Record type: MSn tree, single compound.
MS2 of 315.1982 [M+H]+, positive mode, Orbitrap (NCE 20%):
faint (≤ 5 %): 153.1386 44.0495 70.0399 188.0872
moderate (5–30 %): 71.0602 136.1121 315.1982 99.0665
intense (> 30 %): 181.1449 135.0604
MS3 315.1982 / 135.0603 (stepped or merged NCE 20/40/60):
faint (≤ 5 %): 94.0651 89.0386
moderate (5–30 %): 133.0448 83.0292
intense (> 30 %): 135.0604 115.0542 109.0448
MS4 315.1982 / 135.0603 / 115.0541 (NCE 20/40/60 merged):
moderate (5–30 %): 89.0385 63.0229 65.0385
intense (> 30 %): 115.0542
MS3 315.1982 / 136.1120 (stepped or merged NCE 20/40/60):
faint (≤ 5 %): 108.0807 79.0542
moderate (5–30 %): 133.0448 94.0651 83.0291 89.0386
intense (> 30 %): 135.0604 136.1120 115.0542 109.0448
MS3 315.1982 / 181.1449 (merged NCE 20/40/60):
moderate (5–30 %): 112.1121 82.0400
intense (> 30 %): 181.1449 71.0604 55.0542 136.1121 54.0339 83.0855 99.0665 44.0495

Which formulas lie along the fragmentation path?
C18H24FN4+, minus C9H16N4 gives C9H8F+, minus FH gives C9H7+
C18H24FN4+, minus C9H7F gives C9H17N4+
FORMULA	C18H23FN4
SMILES	Fc1cccc2c1CCC2n1cc(CNC2CCCCC2)nn1
